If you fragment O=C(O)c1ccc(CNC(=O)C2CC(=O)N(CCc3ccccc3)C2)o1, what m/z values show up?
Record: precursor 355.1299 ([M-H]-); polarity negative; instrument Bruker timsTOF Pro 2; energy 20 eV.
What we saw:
{"MZ": [207.0763, 207.1011, 311.1422],
 "rel_int": [100, 16, 14],
 "ann": ["C10H11N2O3-", "", "C18H19N2O3-"]}
